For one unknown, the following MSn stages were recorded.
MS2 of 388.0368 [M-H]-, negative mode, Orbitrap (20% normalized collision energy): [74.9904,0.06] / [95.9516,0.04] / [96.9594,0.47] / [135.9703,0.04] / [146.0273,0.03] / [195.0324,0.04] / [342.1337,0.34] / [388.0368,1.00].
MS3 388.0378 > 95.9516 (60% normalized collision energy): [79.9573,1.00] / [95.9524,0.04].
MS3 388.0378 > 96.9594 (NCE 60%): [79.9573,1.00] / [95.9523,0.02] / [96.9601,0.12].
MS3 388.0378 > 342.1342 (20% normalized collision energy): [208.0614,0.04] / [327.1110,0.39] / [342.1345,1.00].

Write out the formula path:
C11H18NO10S2- -(C11H18NO6S)-> O4S-
C11H18NO10S2- -(C11H17NO6S)-> HO4S-
What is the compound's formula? C11H19NO10S2. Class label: Organic oxygen compounds / Organooxygen compounds. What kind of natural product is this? Amino acids and Peptides > Amino acid glycosides. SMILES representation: C=CC(O)CC(=NOS(=O)(=O)O)SC1OC(CO)C(O)C(O)C1O. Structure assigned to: Progoitrin. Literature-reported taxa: Brassica napus, Brassica oleracea, Brassica rapa, Raphanus sativus and 9 more.
